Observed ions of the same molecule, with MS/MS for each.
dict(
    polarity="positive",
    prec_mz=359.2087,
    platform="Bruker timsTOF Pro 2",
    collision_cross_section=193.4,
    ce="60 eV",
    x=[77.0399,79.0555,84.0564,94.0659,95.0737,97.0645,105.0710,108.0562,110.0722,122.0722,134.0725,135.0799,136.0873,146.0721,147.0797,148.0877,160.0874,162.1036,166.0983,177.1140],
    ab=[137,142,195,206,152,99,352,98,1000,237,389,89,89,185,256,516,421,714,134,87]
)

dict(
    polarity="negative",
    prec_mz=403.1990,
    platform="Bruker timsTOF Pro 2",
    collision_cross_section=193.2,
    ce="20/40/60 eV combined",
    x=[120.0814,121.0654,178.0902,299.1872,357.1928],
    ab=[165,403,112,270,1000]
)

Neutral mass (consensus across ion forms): 358.2014 from 359.2087 as [M+H]+; 358.2008 from 403.1990 as [M+HCOO]-
Formula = C19H26N4O3
Fragments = from the [M+HCOO]- precursor, 357.1928 C19H25N4O3-, 299.1872 C17H23N4O-, 121.0654 C8H9O-, 120.0814 C8H10N-
Smiles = Cc1cccc(C)c1OCC(=O)NCC1CC(c2nncn2C)CC1O
